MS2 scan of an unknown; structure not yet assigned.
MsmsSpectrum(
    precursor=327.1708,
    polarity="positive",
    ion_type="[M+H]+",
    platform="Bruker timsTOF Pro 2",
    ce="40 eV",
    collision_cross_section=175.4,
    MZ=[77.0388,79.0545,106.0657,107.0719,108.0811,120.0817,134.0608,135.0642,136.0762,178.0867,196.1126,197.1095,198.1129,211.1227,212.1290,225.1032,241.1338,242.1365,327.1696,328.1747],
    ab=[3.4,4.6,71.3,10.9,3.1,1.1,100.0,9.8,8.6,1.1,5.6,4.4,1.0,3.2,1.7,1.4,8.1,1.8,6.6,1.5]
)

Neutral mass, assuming [M+H]+: 327.1708 - 1.0073 = 326.1635 Da.
Candidate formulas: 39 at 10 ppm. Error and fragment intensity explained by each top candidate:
C19H22N2O3 +1.5 ppm, 88%
C13H23N6O2P +4.6 ppm, 90%
C12H19FN8O2 +6.2 ppm, 91%
C15H18N8O +9.7 ppm, 87%
Tied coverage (C19H22N2O3 / C12H19FN8O2). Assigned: C19H22N2O3 | +1.5 ppm | RDBE 10
Fragment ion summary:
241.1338 C15H17N2O+, loss of C4H6O2
197.1095 C13H13N2+, loss of C6H10O3
136.0762 C8H10NO+, loss of C11H13NO2
134.0608 C8H8NO+, loss of C11H15NO2
106.0657 C7H8N+, loss of C12H15NO3
79.0545 C6H7+, loss of C13H16N2O3
77.0388 C6H5+, loss of C13H18N2O3; phenyl
The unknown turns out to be methyl 3-[1-(2,6-dimethylpyridin-3-yl)-N-(2-methylphenyl)formamido]propanoate; its formula is C19H22N2O3 and its SMILES is COC(=O)CCN(C(=O)c1ccc(C)nc1C)c1ccccc1C.
